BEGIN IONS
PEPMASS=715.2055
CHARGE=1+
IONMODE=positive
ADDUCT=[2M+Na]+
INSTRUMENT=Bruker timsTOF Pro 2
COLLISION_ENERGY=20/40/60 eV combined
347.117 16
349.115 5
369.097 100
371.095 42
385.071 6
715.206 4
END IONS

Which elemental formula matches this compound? C18H19ClN2O3.
